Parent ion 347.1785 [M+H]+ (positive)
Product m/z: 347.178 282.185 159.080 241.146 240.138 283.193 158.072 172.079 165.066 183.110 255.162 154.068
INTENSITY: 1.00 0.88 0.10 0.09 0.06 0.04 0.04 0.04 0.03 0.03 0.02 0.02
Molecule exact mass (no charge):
346.1715
Provide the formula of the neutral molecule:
C19H26N2O2S
Functional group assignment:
amide; benzene ring; pyrrolidine
Which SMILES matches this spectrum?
N=S1(=O)CCCC2(CCCN2C(=O)c2cccc(C3CCC3)c2)C1
MS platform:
Orbitrap ID-X
CE:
NCE 20
